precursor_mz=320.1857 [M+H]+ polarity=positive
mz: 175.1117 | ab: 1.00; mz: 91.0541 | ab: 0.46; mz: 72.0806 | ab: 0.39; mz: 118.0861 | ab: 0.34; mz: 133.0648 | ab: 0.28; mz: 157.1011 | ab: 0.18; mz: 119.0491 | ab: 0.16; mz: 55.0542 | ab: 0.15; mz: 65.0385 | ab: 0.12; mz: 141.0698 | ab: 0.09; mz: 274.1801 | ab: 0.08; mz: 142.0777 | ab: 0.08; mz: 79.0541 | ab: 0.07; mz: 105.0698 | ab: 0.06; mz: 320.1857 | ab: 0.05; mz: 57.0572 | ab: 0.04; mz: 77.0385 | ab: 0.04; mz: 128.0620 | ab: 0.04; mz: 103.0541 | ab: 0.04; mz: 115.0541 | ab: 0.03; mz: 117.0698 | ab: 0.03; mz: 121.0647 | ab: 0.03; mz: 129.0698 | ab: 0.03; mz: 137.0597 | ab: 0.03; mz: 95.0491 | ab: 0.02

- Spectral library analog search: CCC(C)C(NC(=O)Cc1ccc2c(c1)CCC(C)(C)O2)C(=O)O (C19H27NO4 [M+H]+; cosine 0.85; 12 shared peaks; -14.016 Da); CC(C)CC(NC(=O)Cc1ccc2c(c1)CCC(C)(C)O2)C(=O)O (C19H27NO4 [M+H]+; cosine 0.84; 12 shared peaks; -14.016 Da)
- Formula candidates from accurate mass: C18H25NO4 (+0.2 ppm), C16H27F2NOS (+0.9 ppm), C8H23F2N7O4 (+1.5 ppm), C12H26N5O3P (+3.4 ppm), C11H22F5N5 (-3.5 ppm); 11 CHNOPSFCl formulas within 5 ppm
- What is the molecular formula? C18H25NO4
- Give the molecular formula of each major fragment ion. 175.1117 C12H15O+, 157.1011 C12H13+, 133.0648 C9H9O+, 119.0491 C8H7O+, 118.0861 C5H12NO2+, 91.0541 C7H7+, 72.0806 C4H10N+, 55.0542 C4H7+
- Neutral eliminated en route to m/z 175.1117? C6H11NO3
- Any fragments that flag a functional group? 91.0541 = benzyl/tropylium; 72.0806 = valine immonium
- Which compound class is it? Carboxylic acids and derivatives
- Proposed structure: CC(C)C(NC(=O)Cc1ccc2c(c1)CCC(C)(C)O2)C(=O)O
- MS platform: Orbitrap ID-X, MSn scans merged into one pseudo-MS2
- Energy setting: stepped or merged NCE 20/30/40/60
